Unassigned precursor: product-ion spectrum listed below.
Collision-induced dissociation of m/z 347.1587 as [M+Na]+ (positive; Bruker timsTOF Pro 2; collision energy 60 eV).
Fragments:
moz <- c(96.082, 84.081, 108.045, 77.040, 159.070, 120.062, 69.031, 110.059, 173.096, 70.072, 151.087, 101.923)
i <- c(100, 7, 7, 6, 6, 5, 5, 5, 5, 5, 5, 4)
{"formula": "C17H20N6O", "smiles": "Cc1cnn(CC2CCCN2Cc2nc(-c3ccccn3)no2)c1", "name": "2-[5-({2-[(4-methyl-1H-pyrazol-1-yl)methyl]pyrrolidin-1-yl}methyl)-1,2,4-oxadiazol-3-yl]pyridine"}
